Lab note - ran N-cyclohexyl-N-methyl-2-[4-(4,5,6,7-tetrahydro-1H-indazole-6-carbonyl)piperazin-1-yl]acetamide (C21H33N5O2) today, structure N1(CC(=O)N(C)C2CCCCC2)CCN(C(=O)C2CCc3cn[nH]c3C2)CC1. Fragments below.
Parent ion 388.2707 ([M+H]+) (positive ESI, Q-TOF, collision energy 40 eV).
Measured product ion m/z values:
over 30% at m/z 99.092 121.077 247.156.
5 to 30% at m/z 101.108 119.061 192.114 240.208.
up to 5% at m/z 127.087 218.129.
